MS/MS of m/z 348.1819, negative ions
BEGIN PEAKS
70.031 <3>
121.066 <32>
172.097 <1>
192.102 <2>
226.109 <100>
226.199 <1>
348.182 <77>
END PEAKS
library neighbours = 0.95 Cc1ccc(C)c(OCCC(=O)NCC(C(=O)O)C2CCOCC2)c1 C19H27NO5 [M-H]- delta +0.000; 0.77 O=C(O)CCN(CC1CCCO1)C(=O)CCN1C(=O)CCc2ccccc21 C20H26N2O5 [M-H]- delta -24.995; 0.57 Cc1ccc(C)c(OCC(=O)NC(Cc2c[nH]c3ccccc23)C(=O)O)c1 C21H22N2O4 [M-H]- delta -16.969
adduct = [M-H]-
formula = C19H27NO5
precursor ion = C19H26NO5-
groups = carboxylic acid, amide, benzene ring
smiles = Cc1cccc(OCCC(=O)NCC(C(=O)O)C2CCOCC2)c1C
instrument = Bruker timsTOF Pro 2
collision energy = 20 eV
ccs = 192.6
